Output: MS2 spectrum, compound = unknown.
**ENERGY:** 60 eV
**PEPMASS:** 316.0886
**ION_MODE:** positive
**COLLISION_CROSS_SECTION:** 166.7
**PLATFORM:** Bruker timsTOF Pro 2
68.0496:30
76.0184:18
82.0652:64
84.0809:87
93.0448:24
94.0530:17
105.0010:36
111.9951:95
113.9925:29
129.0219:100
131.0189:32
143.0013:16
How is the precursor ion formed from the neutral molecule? [M+H]+. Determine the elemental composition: C13H18ClN3O2S. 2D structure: C1CN(S(=O)(=O)C2CC2)CCC1Nc1ccc(Cl)cn1.
